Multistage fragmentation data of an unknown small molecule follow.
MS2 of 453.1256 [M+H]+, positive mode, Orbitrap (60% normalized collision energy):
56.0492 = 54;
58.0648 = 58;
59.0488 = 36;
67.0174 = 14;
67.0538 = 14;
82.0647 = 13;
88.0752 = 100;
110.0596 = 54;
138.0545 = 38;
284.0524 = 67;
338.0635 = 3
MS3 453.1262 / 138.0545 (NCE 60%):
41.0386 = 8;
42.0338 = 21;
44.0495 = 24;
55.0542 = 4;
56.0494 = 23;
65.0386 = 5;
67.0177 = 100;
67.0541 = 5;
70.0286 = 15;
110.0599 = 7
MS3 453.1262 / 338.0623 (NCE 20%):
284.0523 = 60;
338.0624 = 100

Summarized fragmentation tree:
C19H25N4O5S2+, minus C12H17N3O3S2 gives C7H8NO2+
C19H25N4O5S2+, minus C5H9NO2 gives C14H16N3O3S2+
Molecular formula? C19H24N4O5S2. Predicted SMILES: COCCN1CC(C(=O)Nc2nc3ccc(S(=O)(=O)N4CCCC4)cc3s2)CC1=O.
